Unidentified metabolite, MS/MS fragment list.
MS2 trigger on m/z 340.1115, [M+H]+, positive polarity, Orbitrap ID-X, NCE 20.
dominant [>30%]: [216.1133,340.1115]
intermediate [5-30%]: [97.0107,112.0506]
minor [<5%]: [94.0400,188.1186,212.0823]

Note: [M+H]+ assumed; M = 340.1115 - 1.0073 = 339.1042 Da.
formula_candidates=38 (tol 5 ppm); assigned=C18H17N3O2S; error=+0.2 ppm; rdbe=12
Fragment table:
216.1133 C12H14N3O+, loss of C6H4OS
112.0506 C4H6N3O+, loss of C14H12OS
97.0107 C5H5S+, loss of C13H13N3O2
Product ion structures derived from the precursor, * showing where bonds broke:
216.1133 *N1CC(c2ccccc2)C(c2ncon2)C1
97.0107 *Cc1ccsc1
Spectrum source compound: O=C(Cc1ccsc1)N1CC(c2ccccc2)C(c2ncon2)C1, C18H17N3O2S.
Positional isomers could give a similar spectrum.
